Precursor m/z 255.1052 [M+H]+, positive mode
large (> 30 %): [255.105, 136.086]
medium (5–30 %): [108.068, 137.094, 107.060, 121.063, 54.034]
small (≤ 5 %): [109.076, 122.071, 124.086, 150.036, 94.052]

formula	C11H12F2N4O
fragments	137.094 C7H11N3+, 136.086 C7H10N3+, 108.068 C6H8N2+
smiles	CCc1cc(NCc2cc(C(F)F)on2)ncn1
instrument	Orbitrap ID-X
collision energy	merged NCE 20/45/60
